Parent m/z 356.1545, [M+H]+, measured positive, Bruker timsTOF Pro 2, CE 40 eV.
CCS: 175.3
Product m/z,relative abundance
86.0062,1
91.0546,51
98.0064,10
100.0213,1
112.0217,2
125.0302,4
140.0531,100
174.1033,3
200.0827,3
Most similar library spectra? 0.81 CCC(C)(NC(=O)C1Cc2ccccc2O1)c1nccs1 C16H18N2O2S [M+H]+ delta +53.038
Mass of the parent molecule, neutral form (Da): 355.1467
Possible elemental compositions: C18H21N5OS (+1.5 ppm), C13H16F3N9 (-2.4 ppm), C22H23ClFN (-8.7 ppm); 57 CHNOPSFCl formulas within 10 ppm
Based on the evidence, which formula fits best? C18H21N5OS
Key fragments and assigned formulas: 140.0531 C7H10NS+, 125.0302 C6H7NS+, 91.0546 C7H7+
Diagnostic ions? 91.0546 = benzyl/tropylium
Structure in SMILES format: CCC(C)(NC(=O)Nc1ccnn1Cc1ccccc1)c1nccs1
Can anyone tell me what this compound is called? 3-(1-benzyl-1H-pyrazol-5-yl)-1-[2-(1,3-thiazol-2-yl)butan-2-yl]urea
